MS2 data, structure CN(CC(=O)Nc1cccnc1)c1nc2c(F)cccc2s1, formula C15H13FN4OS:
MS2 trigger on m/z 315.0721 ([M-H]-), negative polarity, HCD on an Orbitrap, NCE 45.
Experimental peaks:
medium:
57.9751, 93.0452, 181.0233
large:
151.9967
